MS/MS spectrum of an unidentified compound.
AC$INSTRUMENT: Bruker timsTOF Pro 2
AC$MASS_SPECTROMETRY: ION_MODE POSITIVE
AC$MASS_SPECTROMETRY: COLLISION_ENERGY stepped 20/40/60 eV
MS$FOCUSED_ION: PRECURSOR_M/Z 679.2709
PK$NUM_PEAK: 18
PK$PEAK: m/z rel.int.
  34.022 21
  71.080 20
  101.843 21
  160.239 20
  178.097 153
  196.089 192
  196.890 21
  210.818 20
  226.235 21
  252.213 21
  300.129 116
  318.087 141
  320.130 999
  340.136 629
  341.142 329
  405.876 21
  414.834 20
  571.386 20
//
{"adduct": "[2M+H]+", "formula": "C15H16F3N5O", "smiles": "C1(CNC(=O)Nc2cccnc2)CCc2nc(C(F)(F)F)cn2C1"}
